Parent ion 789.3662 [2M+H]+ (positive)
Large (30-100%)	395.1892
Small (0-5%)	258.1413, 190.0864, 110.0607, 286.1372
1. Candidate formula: C22H23FN4O2
2. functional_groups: amide, benzene ring, pyridine, pyrazole, aryl fluoride
3. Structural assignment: Cn1c(C(=O)N2Cc3cnn(-c4ccc(F)cc4)c3CC(C)(C)C2)cccc1=O
4. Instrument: Bruker timsTOF Pro 2
5. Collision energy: 60 eV
6. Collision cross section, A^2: 285.8
